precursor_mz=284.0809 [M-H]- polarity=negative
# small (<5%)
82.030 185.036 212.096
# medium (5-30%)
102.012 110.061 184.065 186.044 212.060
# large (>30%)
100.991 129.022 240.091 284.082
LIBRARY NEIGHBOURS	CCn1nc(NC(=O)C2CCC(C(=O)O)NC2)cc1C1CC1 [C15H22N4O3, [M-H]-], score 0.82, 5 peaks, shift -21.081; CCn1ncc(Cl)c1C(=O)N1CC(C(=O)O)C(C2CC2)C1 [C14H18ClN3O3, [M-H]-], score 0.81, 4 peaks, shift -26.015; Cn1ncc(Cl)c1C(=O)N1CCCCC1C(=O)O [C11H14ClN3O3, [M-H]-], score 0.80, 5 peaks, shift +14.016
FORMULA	C12H16ClN3O3
FRAGMENTS	240.091 C11H15ClN3O-; 129.022 C5H6ClN2-; 100.991 C3H2ClN2-
SMILES	CCn1ncc(Cl)c1C(=O)N(CC(=O)O)C1CCC1
INSTRUMENT	Bruker timsTOF Pro 2
COLLISION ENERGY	20 eV
CCS	162.6
